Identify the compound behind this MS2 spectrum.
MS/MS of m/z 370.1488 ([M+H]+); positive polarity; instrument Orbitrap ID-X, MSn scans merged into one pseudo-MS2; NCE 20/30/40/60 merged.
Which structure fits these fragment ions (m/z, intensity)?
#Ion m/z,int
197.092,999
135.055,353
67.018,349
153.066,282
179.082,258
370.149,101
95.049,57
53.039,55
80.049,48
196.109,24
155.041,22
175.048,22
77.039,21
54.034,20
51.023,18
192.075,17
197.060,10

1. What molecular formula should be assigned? C16H18F3N5O2
2. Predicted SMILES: O=C(c1n[nH]c2c1CC(C)OC2C)N1CCc2[nH]nc(C(F)(F)F)c2C1
